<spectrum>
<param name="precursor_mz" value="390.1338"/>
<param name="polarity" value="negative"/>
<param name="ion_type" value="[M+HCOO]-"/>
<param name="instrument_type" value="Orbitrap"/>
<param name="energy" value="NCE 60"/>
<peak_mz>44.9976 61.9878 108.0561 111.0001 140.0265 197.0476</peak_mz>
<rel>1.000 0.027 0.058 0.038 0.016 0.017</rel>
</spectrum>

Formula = C17H20ClN5O
Groups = urea, benzene ring, aryl chloride
Smiles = Cc1ccc(N2CC(N(C)C(=O)NCc3ccc(Cl)cc3)C2)nn1
Name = 1-[(4-chlorophenyl)methyl]-3-methyl-3-[1-(6-methylpyridazin-3-yl)azetidin-3-yl]urea
